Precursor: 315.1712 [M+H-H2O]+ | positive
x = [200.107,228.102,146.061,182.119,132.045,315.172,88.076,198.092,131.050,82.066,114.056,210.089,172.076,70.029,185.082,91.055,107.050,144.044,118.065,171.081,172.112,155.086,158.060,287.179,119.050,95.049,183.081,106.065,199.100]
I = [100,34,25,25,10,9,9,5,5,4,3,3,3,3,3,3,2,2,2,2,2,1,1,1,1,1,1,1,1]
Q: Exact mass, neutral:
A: 332.1736
Q: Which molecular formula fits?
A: C18H24N2O4
Q: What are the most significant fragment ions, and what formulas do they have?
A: 228.102 C14H14NO2+; 200.107 C13H14NO+; 198.092 C13H12NO+; 182.119 C10H16NO2+; 146.061 C9H8NO+; 132.045 C8H6NO+; 131.050 C9H7O+; 88.076 C4H10NO+
Q: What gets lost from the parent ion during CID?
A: C4H9NO (morpholine) to 228.102
Q: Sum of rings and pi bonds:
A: 8
Q: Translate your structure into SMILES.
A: O=C(Cc1ccccc1O)N1CCC(C(=O)N2CCOCC2)CC1
Q: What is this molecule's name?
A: 2-(2-hydroxyphenyl)-1-[4-(morpholine-4-carbonyl)piperidin-1-yl]ethan-1-one
Q: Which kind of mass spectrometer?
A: Bruker timsTOF Pro 2
Q: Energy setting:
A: 40 eV
Q: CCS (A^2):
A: 174.8
